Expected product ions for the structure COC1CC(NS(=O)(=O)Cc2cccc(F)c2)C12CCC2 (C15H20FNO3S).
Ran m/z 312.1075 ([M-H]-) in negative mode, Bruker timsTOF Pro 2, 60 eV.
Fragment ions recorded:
{63.964, 123}[O2S-] {64.972, 24}[HO2S-] {89.040, 144}[C7H5-] {108.039, 32}[C7H5F-] {109.047, 1000}[C7H6F-]
Collision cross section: 171.8
